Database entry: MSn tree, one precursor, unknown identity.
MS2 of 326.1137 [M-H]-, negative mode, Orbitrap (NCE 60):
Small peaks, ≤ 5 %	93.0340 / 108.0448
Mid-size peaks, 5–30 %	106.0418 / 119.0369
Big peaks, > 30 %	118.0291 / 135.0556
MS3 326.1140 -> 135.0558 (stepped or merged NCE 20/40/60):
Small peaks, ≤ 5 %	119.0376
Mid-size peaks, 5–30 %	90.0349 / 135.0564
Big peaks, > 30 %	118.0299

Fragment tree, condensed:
C17H16N3O4- -(C10H9NO3)-> C7H7N2O-
State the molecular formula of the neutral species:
C17H17N3O4
Structure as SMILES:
Cc1ccc(NC(=O)NN=Cc2ccc(OCC(=O)O)cc2)cc1
